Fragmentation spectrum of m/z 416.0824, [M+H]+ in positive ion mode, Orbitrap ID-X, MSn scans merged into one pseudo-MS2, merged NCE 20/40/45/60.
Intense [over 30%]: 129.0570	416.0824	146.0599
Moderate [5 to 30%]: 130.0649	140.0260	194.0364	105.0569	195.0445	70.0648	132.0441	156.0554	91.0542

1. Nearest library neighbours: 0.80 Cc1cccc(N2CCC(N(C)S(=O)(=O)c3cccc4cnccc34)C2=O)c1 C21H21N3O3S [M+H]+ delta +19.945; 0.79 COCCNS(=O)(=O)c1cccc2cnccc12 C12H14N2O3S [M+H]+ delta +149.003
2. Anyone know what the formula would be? C20H18ClN3O3S
3. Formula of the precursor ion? C20H19ClN3O3S+
4. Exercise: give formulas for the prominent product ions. 194.0364 C10H9ClNO+, 146.0599 C9H8NO+, 140.0260 C7H7ClN+, 132.0441 C8H6NO+, 130.0649 C9H8N+, 129.0570 C9H7N+, 105.0569 C7H7N+, 70.0648 C4H8N+
5. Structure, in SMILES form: CN(C1CCN(c2ccccc2Cl)C1=O)S(=O)(=O)c1cccc2cnccc12
6. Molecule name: N-[1-(2-chlorophenyl)-2-oxopyrrolidin-3-yl]-N-methylisoquinoline-5-sulfonamide
